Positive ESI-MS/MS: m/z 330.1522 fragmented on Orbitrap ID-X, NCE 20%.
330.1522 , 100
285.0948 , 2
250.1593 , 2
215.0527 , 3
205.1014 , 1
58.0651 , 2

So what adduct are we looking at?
[M+H]+
Give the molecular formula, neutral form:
C19H23NO2S
Q: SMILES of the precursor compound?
CN(C)CCCC1c2ccccc2-c2ccccc2CS1(=O)=O
